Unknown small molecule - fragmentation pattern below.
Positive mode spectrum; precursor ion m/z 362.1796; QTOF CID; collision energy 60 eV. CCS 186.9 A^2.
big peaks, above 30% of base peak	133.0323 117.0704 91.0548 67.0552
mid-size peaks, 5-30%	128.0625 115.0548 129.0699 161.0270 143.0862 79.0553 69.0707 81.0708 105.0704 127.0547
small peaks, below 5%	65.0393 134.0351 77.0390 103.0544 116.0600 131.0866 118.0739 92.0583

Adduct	[M+H]+
Diagnostic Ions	91.0548 = benzyl/tropylium
Formula	C20H27NO3S
Rdbe	8
Groups	amide, benzene ring
Smiles	O=C(C1CCS(=O)(=O)CC1)N1CC2(CCCCC2)C1c1ccccc1
Name	4-{1-phenyl-2-azaspiro[3.5]nonane-2-carbonyl}-1lambda6-thiane-1,1-dione
